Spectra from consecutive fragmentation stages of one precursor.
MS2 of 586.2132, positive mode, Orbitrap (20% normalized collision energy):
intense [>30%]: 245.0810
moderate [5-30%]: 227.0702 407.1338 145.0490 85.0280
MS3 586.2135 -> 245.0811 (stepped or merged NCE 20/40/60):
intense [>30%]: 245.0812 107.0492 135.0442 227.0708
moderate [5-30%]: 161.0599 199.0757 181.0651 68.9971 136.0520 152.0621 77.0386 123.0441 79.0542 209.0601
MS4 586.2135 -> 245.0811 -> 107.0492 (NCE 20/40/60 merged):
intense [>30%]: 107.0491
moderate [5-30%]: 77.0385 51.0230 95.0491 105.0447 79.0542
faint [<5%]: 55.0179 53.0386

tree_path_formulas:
C26H36NO14+ -(C12H23NO10)-> C14H13O4+ -(C7H6O3)-> C7H7O+
Precursor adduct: [M+NH4]+
Formula: C26H32O14
What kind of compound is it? Stilbenes / Stilbene glycosides
Natural-product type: Shikimates and Phenylpropanoids / Stilbenoids / Monomeric stilbenes
Known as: Mulberroside A
Any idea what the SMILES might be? OCC1OC(Oc2cc(O)cc(C=Cc3ccc(OC4OC(CO)C(O)C(O)C4O)cc3O)c2)C(O)C(O)C1O
